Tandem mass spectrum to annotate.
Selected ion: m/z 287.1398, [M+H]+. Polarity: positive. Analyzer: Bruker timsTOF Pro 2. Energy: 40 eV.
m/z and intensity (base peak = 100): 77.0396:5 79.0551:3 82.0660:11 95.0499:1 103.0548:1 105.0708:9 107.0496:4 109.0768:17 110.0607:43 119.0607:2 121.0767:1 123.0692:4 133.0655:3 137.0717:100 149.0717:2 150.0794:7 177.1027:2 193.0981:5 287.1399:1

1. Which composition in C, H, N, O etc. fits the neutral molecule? C16H18N2O3
2. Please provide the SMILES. O=c1c2c(ncn1CC(O)COc1ccccc1)CCC2
3. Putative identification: 3-(2-hydroxy-3-phenoxypropyl)-3H,4H,5H,6H,7H-cyclopenta[d]pyrimidin-4-one
